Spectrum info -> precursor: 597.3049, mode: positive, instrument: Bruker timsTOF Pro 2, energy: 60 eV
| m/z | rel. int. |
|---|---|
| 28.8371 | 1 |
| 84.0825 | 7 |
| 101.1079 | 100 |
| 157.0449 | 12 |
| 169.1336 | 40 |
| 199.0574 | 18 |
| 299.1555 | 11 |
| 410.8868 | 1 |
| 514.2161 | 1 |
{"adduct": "[2M+H]+", "formula": "C15H20F2N2O2", "precursor_ion": "C30H41F4N4O4+", "rdbe": "6", "groups": "amide; secondary amine; benzene ring; piperazine; aryl fluoride", "smiles": "CC1CN(C(=O)CCCOc2ccc(F)cc2F)CCN1"}
